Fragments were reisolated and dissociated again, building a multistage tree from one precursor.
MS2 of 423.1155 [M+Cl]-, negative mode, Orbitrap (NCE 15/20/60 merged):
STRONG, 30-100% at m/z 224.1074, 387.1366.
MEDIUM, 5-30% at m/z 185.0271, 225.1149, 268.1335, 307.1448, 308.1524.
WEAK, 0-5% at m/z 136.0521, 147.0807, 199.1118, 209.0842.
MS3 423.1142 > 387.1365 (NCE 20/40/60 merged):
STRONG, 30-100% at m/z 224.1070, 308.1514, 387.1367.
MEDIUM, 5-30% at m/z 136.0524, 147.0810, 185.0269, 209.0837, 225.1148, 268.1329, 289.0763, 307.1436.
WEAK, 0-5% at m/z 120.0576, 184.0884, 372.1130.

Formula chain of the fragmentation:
C20H24ClN2O4S- -(ClH)-> C20H23N2O4S-
Formula: C20H24N2O4S
Smiles: COc1c(C)cc(S(=O)(=O)Nc2ccc(CC(=O)NC3CC3)cc2)cc1C
